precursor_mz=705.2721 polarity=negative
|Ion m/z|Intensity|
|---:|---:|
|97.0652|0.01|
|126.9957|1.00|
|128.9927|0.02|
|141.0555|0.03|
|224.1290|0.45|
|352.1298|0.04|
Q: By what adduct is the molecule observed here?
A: [2M-H]-
Q: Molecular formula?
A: C18H24ClNO4
Q: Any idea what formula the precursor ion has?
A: C36H47Cl2N2O8-
Q: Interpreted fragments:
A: 352.1298 C18H23ClNO4-; 224.1290 C12H18NO3-; 141.0555 C7H9O3-; 126.9957 C6H4ClO-
Q: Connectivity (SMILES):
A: CC(C)(CC(=O)O)CC(=O)N1CCC(Oc2ccccc2Cl)CC1
Q: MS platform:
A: Bruker timsTOF Pro 2
Q: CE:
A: 60 eV
Q: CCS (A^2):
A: 257.8
